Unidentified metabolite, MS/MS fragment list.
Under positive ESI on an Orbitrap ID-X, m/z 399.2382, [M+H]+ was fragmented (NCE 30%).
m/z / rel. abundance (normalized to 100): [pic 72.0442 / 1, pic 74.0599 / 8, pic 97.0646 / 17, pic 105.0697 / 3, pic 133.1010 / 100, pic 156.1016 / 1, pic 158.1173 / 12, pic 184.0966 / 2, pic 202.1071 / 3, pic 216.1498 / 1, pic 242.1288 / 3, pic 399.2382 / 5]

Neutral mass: 398.2318. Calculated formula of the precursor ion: C22H31N4O3+. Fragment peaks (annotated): 158.1173 C8H16NO2+, 133.1010 C10H13+, 97.0646 C6H9O+. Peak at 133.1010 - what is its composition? C10H13+. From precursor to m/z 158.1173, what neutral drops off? C14H15N3O. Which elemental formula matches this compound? C22H30N4O3. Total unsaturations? 10. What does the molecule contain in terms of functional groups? urea; benzene ring; morpholine; pyrazole. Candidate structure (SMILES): O1CCN(C(=O)Nc2ccnn2Cc2ccc(C(C)C)cc2)CC12CCCOC2.
